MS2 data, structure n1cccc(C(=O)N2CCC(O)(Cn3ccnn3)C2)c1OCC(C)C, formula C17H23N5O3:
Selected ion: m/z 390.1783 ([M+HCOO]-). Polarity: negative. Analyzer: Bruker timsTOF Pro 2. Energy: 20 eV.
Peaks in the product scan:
68.0245:14 187.0497:25 187.0550:8 253.0915:3 261.1242:100 298.1565:3 344.1727:45 390.1768:47
Ion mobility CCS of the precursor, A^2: 202.9
